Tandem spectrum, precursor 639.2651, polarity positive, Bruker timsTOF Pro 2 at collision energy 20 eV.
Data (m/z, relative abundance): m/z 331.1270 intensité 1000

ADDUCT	[2M+Na]+
FORMULA	C15H20N2O5
